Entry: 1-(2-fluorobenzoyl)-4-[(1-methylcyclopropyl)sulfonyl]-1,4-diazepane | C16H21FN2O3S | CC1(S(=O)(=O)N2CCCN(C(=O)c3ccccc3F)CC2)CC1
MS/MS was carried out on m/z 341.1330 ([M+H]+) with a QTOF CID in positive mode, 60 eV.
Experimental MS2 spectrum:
# TALL, above 30% of base peak
123.025 / 95.029
# MEDIUM, 5-30%
75.023 / 74.015
# SHORT, below 5%
98.084
